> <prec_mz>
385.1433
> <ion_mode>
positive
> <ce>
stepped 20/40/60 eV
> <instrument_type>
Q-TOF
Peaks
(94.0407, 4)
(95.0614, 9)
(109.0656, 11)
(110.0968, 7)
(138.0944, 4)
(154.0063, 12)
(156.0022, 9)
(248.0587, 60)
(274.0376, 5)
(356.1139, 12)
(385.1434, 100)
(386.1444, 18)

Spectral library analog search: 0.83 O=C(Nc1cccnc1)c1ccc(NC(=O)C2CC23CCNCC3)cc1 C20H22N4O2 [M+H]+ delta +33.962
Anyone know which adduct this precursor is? [M+H]+
Which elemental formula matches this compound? C20H21ClN4O2
Assigned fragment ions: 356.1139 C19H19ClN3O2+; 248.0587 C12H11ClN3O+; 154.0063 C7H5ClNO+; 109.0656 C7H9O+; 95.0614 C5H7N2+
Note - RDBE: 12
Give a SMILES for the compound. c1(C(=O)Nc2cccnc2)ccc(NC(=O)C2CC23CCNCC3)cc1Cl
